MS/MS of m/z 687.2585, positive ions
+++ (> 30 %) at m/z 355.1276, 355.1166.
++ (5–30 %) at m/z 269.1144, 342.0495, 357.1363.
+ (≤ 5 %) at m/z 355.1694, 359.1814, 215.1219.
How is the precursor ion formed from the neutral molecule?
[2M+Na]+
What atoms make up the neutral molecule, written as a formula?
C15H19F3N2O3
What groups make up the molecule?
amide; phenol; methoxy; tertiary amine; benzene ring; piperidine; trifluoromethyl
Top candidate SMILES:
COc1ccc(O)c(NC(=O)CN2CCC(C(F)(F)F)CC2)c1
MS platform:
Bruker timsTOF Pro 2
Energy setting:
40 eV
